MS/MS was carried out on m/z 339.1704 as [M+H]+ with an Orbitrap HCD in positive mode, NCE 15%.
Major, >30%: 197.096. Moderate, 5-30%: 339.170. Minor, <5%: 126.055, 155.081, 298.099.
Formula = C20H22N2O3
Fragments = 197.096 C14H13O+
Groups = amide, lactam, benzene ring
Smiles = Cc1ccc(Oc2ccccc2CNC(=O)C2CCNC(=O)C2)cc1
